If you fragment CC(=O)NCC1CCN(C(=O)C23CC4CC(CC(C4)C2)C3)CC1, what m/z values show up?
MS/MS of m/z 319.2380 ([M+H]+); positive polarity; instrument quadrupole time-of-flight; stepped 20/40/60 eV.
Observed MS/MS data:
strong (>30%): 135.1174 [C10H15+]
medium (5-30%): 319.2386 [C19H31N2O2+] 139.1235 [C8H15N2+] 107.0858 [C8H11+] 93.0701 [C7H9+] 79.0543 [C6H7+]
weak (<5%): 291.2434 [C18H31N2O+] 98.0966 [C6H12N+]
CCS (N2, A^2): 178.1
